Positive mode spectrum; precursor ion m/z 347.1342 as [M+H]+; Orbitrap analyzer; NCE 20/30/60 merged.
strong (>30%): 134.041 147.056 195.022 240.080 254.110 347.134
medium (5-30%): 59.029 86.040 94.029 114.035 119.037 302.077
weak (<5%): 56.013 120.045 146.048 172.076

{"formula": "C14H20F2N4O2S", "smiles": "CN=S(=O)(c1ccc(NC(=O)N2CCC(F)(F)C2)cc1)N(C)C"}
